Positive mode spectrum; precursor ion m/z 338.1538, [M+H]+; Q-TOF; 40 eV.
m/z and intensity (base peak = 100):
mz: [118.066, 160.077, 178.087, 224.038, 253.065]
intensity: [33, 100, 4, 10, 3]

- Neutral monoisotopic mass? 337.1460
- What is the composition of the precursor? C16H24N3O3S+
- Assign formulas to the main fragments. 224.038 C10H10NO3S+, 160.077 C10H10NO+, 118.066 C8H8N+
- m/z 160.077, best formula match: C10H10NO+
- What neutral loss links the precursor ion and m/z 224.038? C6H14N2
- Empirical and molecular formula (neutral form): C16H23N3O3S
- Degree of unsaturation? 7
- Key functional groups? amide, primary amine, sulfonamide, benzene ring, piperidine
- Inferred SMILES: CC(=O)N1CCc2ccc(S(=O)(=O)N3CCC(N)CC3C)cc21
